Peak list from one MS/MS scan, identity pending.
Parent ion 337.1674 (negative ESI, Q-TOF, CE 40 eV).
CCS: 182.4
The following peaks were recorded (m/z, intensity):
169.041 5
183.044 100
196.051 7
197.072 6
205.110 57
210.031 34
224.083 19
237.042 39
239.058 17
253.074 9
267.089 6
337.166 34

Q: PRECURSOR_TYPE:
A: [M-H]-
Q: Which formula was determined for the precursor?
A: C19H21N4O2-
Q: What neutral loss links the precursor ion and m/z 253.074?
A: C6H12
Q: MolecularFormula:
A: C19H22N4O2
Q: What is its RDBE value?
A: 11
Q: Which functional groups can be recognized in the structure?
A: amide, benzene ring, pyrazole, pyrimidine
Q: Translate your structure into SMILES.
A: CC(C)CCN(C(=O)c1c[nH]n2c1nc(=O)c1ccccc12)C1CC1
